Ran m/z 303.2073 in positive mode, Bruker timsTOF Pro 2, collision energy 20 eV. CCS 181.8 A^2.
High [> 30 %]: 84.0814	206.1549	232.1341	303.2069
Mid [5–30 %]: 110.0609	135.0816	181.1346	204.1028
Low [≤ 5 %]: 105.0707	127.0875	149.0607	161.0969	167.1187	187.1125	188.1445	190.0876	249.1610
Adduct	[M+H]+
Neutral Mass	302.1994
Precursor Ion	C18H27N2O2+
Fragments	232.1341 C14H18NO2+, 206.1549 C13H20NO+, 84.0814 C5H10N+
Diagnostic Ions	84.0814 = tetrahydropyridinium (piperidine type)
Formula	C18H26N2O2
Rdbe	7
Groups	urea, benzene ring, piperidine
Smiles	Cc1ccc(C)c(OC2CCN(C(=O)NCC3CC3)CC2)c1
